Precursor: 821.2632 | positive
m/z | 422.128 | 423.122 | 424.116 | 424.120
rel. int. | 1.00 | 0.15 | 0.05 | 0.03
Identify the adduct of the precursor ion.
[2M+Na]+
Mass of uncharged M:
399.1365
Best-fit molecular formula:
C19H21N5O3S
Which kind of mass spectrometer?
Bruker timsTOF Pro 2
Collision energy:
20 eV
Collision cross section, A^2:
277.6
